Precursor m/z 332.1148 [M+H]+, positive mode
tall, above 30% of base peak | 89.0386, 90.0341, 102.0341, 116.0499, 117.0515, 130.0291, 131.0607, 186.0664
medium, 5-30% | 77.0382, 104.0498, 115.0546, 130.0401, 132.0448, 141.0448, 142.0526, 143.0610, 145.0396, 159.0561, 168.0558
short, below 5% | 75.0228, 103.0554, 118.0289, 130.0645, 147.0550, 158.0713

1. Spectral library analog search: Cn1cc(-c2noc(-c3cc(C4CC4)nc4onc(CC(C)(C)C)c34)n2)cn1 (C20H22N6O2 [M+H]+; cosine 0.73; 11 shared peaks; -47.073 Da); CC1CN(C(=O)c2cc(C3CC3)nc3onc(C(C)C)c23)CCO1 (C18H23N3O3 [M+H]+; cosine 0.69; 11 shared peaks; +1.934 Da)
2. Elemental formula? C18H13N5O2
3. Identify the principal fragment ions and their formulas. 186.0664 C10H8N3O+; 145.0396 C8H5N2O+; 141.0448 C9H5N2+; 131.0607 C8H7N2+; 130.0291 C8H4NO+; 104.0498 C7H6N+; 102.0341 C7H4N+; 90.0341 C6H4N+
4. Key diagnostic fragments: 77.0382 = phenyl
5. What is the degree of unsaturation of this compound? 15
6. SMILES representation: O=C(Nc1cccc(-c2cn[nH]c2)c1)c1n[nH]c(=O)c2ccccc12
7. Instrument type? Bruker timsTOF Pro 2
8. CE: 60 eV
9. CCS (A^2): 194.9
